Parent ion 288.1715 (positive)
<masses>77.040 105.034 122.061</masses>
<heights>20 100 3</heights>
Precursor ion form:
[M+H]+
Provide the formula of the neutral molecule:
C16H21N3O2
Best-matching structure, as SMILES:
O=C(NC1CCN(C(=O)NC2CC2)CC1)c1ccccc1
MS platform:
Bruker timsTOF Pro 2
CE:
40 eV
Collision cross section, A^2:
169.5
